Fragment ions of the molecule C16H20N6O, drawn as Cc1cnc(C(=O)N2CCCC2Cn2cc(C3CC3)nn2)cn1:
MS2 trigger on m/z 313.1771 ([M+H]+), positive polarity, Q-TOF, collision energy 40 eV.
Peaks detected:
93.0452;88%,
111.0558;3%,
121.0401;36%,
150.0666;2%,
204.1135;100%
CCS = 174.4
